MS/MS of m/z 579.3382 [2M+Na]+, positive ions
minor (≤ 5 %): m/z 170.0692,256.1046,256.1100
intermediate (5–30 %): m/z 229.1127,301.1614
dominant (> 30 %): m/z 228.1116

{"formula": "C14H22N4O2", "fragments": "228.1116 C11H15N3NaO+", "smiles": "c1(N(C)C)ccnc(C(=O)NC(C)(C)C(=O)N(C)C)c1", "instrument": "Bruker timsTOF Pro 2", "collision_energy": "60 eV", "ccs": "244.9"}
